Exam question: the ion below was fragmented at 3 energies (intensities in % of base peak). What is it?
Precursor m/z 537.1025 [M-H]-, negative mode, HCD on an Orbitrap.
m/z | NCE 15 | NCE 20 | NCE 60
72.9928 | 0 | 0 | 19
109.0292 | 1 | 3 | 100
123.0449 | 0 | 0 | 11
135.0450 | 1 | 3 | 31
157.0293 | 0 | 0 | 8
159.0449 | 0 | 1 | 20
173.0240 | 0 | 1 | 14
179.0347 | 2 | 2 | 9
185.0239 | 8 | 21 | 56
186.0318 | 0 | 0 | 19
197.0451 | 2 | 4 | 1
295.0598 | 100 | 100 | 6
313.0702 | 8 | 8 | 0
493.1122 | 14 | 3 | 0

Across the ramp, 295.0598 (C17H11O5-) is the base peak at the low end and 109.0292 (C6H5O2-) at the high end.
FRAGMENTS	493.1122 C26H21O10-; 295.0598 C17H11O5-; 186.0318 C11H6O3-; 185.0239 C11H5O3-; 173.0240 C10H5O3-; 159.0449 C10H7O2-; 135.0450 C8H7O2-; 123.0449 C7H7O2-
FORMULA	C27H22O12
SMILES	O=C(C=Cc1ccc(O)c2c1C(C(=O)O)C(c1ccc(O)c(O)c1)O2)OC(Cc1ccc(O)c(O)c1)C(=O)O
NAME	Lithospermic acid
